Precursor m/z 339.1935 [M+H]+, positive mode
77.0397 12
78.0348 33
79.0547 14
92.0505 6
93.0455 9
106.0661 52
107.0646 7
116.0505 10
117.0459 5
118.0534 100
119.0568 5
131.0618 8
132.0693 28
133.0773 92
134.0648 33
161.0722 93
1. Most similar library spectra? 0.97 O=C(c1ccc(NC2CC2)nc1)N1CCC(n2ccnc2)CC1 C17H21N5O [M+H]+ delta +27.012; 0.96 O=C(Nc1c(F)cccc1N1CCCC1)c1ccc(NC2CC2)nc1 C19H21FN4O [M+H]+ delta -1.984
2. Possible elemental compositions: C18H22N6O (+2.1 ppm), C20H28F2S (-5.2 ppm), C17H29F3OS (-8.6 ppm); 35 CHNOPSFCl formulas within 10 ppm
3. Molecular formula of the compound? C18H22N6O
4. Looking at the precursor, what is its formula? C18H23N6O+
5. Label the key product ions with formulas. 161.0722 C9H9N2O+; 133.0773 C8H9N2+; 118.0534 C7H6N2+
6. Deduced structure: O=C(c1ccc(NC2CC2)nc1)N1CCCN(c2cccnn2)CC1
7. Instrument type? Bruker timsTOF Pro 2
8. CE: 60 eV
9. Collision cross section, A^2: 181.1
